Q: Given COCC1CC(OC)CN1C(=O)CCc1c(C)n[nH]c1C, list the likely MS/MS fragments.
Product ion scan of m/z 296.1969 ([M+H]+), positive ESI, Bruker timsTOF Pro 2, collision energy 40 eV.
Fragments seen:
| m/z | rel. int. |
|---|---|
| 156.1024 | 9 |
| 146.1179 | 21 |
| 114.0916 | 35 |
| 109.0763 | 100 |
| 82.0656 | 30 |
| 80.0501 | 6 |
| 71.0495 | 4 |
| 68.0498 | 2 |
